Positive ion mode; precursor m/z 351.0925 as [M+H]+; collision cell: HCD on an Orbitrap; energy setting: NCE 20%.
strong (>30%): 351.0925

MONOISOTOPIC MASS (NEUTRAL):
350.0856
Give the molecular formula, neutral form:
C17H19ClN2O2S
Elemental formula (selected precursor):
C17H20ClN2O2S+
What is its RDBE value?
9
